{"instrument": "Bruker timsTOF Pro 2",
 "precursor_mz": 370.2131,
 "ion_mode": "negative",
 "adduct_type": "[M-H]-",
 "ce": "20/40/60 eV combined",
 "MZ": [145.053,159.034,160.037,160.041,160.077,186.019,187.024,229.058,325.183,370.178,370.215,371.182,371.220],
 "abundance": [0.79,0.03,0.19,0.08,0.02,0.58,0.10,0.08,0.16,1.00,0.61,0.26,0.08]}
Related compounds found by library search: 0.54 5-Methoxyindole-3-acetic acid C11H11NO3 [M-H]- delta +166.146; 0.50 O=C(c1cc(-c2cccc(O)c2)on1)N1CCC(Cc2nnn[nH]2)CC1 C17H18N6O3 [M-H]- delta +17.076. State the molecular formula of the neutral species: C21H29N3O3. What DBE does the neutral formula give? 9. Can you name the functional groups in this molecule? amide, methoxy, tertiary amine, benzene ring, indole, piperidine. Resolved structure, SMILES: COc1cccc2[nH]cc(CC(=O)NC3CCN(CC4CCOC4)CC3)c12.
